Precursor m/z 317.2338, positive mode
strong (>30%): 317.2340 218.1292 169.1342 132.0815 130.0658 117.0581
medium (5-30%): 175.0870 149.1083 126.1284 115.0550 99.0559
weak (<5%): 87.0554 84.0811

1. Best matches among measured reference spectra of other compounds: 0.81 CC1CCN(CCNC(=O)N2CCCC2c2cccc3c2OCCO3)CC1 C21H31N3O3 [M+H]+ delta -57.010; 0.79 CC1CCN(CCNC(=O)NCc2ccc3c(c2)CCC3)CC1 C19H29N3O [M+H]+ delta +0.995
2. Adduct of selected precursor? [M+H]+
3. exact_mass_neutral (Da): 316.2263
4. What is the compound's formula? C18H28N4O
5. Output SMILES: CC1CCN(CCNC(=O)N2CCCC2c2cccnc2)CC1
6. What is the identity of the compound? N-[2-(4-methylpiperidin-1-yl)ethyl]-2-(pyridin-3-yl)pyrrolidine-1-carboxamide
7. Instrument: Bruker timsTOF Pro 2
8. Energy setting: stepped 20/40/60 eV
9. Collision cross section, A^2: 175.8
